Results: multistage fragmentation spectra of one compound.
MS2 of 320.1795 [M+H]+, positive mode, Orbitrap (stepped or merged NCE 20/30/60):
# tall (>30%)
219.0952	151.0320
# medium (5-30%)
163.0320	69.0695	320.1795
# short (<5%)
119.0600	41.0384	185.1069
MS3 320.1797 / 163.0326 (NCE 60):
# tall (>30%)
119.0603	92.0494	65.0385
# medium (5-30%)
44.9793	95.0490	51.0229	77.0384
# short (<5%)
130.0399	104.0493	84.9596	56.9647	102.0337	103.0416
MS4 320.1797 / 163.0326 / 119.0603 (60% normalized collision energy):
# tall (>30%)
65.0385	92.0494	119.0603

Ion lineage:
C17H26N3OS+, minus C9H19NO gives C8H7N2S+, minus CS gives C7H7N2+
Q: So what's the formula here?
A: C17H25N3OS
Q: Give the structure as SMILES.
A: CCCCC(=O)NC(=S)Nc1ccccc1N1CCCCC1
